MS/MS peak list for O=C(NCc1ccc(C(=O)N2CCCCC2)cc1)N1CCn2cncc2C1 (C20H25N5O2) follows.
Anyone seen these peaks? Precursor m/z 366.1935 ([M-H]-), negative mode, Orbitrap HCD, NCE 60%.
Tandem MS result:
41.9982 5 = CNO- | 44.9977 100 | 67.0297 10 = C3H3N2- | 120.0563 8 = C6H6N3- | 121.0289 7
122.0715 8 | 188.1074 6 = C12H14NO-
